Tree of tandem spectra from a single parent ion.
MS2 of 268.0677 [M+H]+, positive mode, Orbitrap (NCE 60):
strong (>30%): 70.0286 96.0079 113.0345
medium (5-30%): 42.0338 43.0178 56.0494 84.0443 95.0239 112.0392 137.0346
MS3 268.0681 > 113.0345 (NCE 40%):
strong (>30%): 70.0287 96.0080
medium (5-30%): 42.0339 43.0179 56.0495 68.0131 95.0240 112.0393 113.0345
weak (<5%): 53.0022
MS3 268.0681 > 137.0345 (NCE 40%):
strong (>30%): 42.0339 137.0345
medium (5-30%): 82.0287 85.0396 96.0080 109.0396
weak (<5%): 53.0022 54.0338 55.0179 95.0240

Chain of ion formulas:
C9H10N5O5+ -(C5H5N3O3)-> C4H5N2O2+
C9H10N5O5+ -(C3H5N3O3)-> C6H5N2O2+
formula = C9H9N5O5
smiles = [N-]=[N+]=NC1(CO)OC2C(Oc3nc(=O)ccn32)C1O
